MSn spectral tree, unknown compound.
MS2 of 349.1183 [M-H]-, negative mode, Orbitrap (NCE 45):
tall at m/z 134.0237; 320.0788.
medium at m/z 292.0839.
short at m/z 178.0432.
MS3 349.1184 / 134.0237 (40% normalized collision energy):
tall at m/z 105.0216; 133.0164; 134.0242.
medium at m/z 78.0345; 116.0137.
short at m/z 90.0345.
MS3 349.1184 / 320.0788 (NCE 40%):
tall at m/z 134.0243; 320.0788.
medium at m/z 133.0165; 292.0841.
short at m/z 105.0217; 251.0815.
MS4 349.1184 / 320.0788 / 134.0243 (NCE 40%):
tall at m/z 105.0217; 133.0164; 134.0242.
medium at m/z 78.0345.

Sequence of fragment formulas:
C20H17N2O4-, minus C2H5 gives C18H12N2O4-
Question: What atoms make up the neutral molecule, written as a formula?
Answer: C20H18N2O4
Question: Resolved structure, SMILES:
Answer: CCOc1cccc(-c2nc3c(c(=O)[nH]2)Cc2cccc(C)c2O3)c1O
